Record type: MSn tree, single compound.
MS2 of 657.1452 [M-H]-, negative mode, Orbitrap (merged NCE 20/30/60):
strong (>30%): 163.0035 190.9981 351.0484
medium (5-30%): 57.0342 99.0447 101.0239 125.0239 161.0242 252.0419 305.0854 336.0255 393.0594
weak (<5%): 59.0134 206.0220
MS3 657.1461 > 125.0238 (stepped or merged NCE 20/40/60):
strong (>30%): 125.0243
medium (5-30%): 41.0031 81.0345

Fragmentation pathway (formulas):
C31H29O16- -(C25H24O13)-> C6H5O3-
1. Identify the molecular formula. C31H30O16
2. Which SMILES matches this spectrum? COc1cc2cc(Oc3ccc4ccc(=O)oc4c3)c(=O)oc2cc1OC1OC(COC(=O)CC(C)(O)CC(=O)O)C(O)C(O)C1O
3. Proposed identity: HY-N8128
